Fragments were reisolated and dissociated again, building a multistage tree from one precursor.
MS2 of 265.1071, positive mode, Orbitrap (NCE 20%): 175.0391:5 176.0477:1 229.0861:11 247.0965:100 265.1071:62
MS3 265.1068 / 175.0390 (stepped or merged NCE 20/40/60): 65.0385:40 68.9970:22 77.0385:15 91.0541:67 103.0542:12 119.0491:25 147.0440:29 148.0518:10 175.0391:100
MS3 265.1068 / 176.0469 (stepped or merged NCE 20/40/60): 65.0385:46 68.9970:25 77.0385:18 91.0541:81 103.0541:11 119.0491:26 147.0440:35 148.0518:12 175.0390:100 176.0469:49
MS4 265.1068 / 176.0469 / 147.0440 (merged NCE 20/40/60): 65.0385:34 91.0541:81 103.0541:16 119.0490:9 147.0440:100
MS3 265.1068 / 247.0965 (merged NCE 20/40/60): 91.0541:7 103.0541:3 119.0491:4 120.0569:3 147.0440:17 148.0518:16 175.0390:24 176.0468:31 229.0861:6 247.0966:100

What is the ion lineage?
C14H17O5+, minus C4H10O2 gives C10H7O3+
C14H17O5+, minus C4H9O2 gives C10H8O3+, minus CHO gives C9H7O2+
C14H17O5+, minus H2O gives C14H15O4+
{"adduct": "[M+H]+", "formula": "C14H16O5", "smiles": "CC(C)(O)C(O)Cc1cc2ccc(=O)oc2cc1O", "name": "(+)-Peusedanol"}
